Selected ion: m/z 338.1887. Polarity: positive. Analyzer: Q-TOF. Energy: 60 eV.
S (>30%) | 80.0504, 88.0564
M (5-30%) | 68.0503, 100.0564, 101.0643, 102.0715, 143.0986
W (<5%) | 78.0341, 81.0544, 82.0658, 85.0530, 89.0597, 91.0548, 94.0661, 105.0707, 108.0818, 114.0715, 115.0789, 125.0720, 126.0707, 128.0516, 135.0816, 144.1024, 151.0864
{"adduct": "[M+H]+", "formula": "C17H24FN3O3", "smiles": "C1(C(N)=O)CC(F)CN1CC(=O)NCCOc1c(C)cccc1C"}
